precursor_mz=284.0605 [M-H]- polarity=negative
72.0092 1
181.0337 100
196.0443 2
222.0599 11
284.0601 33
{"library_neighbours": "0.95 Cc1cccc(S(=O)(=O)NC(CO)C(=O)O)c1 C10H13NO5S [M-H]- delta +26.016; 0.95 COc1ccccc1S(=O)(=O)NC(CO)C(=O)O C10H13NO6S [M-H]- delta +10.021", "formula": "C12H15NO5S", "smiles": "O=C(O)C(CO)NS(=O)(=O)c1ccc2c(c1)CCC2", "name": "2-(2,3-dihydro-1H-indene-5-sulfonamido)-3-hydroxypropanoic acid", "instrument": "Bruker timsTOF Pro 2", "collision_energy": "20 eV"}
